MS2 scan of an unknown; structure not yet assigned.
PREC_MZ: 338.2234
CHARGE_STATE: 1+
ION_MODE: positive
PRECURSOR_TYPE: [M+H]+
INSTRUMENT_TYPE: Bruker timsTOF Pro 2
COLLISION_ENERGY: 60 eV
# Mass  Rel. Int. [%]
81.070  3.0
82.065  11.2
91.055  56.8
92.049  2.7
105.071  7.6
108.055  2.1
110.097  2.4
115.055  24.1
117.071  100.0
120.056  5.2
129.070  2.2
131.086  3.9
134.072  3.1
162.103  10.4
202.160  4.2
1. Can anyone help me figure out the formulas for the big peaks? 162.103 C9H12N3+, 117.071 C9H9+, 115.055 C9H7+, 91.055 C7H7+, 82.065 C5H8N+
2. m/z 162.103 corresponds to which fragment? C9H12N3+
3. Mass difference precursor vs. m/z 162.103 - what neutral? C12H16O
4. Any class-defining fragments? 91.055 = benzyl/tropylium
5. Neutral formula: C21H27N3O
6. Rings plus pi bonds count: 10
7. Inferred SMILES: O=C(CN1CCC(c2ccccc2)C(CC)C1)NCc1cccnc1
8. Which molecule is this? 2-(3-ethyl-4-phenylpiperidin-1-yl)-N-[(pyridin-3-yl)methyl]acetamide
